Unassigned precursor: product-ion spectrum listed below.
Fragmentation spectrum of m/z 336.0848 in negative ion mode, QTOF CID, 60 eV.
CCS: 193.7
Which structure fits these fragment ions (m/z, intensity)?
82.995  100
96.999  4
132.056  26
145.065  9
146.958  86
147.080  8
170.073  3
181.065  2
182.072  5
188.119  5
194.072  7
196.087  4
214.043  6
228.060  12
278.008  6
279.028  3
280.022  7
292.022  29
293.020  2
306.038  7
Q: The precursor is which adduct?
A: [M-H]-
Q: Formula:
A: C15H19N3O2S2
Q: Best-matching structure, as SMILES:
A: Cc1cc(NS(=O)(=O)c2ccsc2)cnc1N1CCCCC1
